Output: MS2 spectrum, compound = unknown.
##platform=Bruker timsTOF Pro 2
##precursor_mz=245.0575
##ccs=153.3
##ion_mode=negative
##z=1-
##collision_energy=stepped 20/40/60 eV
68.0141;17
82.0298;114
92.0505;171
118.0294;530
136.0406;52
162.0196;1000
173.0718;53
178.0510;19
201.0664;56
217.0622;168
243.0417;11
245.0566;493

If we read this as [M-H]-, the neutral should be 245.0575 + 1.0073 = 246.0648 Da.
Only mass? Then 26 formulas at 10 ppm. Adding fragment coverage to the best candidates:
C5H16ClN4O3P -0.3 ppm, 94%
C12H10N2O4 +2.9 ppm, 100%
C10H12F2N2OS +3.8 ppm, 95%
C7H11ClN6O2 +6.4 ppm, 98%
In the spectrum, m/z 173.0718 is attributed to C10H9N2O- from C12H10N2O4, which C7H11ClN6O2 cannot reproduce.
On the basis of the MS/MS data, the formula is C12H10N2O4 (+2.9 ppm; 9 rings and double bonds).
Taking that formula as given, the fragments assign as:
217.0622 C11H9N2O3-, loss of carbon monoxide (CO)
162.0196 C8H4NO3-, loss of C4H5NO
118.0294 C7H4NO-, loss of C5H5NO3
92.0505 C6H6N-, loss of C6H3NO4
82.0298 C4H4NO-, loss of C8H5NO3
The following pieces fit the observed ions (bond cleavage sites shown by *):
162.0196 *C(=O)Nc1ccc(C(=O)O)cc1
92.0505 *Nc1ccc(*)cc1
82.0298 *Cc1ccon1
Assigned: 4-[2-(1,2-oxazol-3-yl)acetamido]benzoic acid / C12H10N2O4 / c1cc(NC(=O)Cc2ccon2)ccc1C(=O)O
